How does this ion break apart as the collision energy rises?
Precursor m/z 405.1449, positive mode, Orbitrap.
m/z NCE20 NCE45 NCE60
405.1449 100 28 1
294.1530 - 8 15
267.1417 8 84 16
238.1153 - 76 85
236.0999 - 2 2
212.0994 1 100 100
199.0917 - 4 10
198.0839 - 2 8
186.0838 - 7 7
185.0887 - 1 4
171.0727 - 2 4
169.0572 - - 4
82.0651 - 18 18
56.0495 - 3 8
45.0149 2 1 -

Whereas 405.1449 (C16H18F5N6O+) is the most intense fragment under gentle conditions, 212.0994 (C10H12F2N3+) prevails under harsh ones.
1. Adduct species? [M+H]+
2. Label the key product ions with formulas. 267.1417 C13H17F2N4+; 238.1153 C12H14F2N3+; 212.0994 C10H12F2N3+; 82.0651 C5H8N+
3. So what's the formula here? C16H17F5N6O
4. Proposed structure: FC(F)c1cc(N2CCN(Cc3nnc(C(F)(F)F)o3)CC2)nc(C2CC2)n1
